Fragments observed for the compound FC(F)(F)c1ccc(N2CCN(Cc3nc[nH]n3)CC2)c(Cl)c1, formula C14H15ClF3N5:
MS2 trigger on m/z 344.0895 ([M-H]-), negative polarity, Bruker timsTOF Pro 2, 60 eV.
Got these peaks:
mz,intensity,formula
81.0339,100,C3H3N3-
121.0520,2,C5H5N4-
123.0675,4,C5H7N4-
138.0158,3,C7H2F2N-
145.0257,2,C7H4F3-
158.0222,7,C7H3F3N-
173.9930,18,C7H3ClF2N-
193.9994,57,C7H4ClF3N-
